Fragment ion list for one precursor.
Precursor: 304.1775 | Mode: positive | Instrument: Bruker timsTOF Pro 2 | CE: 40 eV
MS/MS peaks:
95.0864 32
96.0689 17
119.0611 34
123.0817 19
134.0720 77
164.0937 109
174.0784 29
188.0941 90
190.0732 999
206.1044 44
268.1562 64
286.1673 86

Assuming [M+H]+, what neutral mass results? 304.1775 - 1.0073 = 303.1702 Da.
Only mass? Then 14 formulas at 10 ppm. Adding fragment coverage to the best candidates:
C15H21N5O2 +2.3 ppm, 96%
C13H26N3O3P -3.1 ppm, 93%
C14H26ClN3O2 -3.7 ppm, 89%
C14H25NO6 +6.7 ppm, 88%
Highest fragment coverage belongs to C15H21N5O2, which deviates by +2.3 ppm and has RDBE 8.
Main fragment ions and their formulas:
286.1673 C15H20N5O+, loss of water (H2O)
190.0732 C8H8N5O+, loss of C7H14O
188.0941 C9H10N5+, loss of C6H12O2
164.0937 C7H10N5+, loss of C8H12O2
134.0720 C7H8N3+, loss of C8H14N2O2
Fragment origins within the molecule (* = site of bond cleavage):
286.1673 *C1(CC(=O)Nc2cc(-c3nccn3C)n[nH]2)CCCCC1
190.0732 *C(=O)Nc1cc(-c2nccn2C)n[nH]1
164.0937 *Nc1cc(-c2nccn2C)n[nH]1
It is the C15H21N5O2 compound drawn as Cn1ccnc1-c1cc(NC(=O)CC2(O)CCCCC2)[nH]n1.
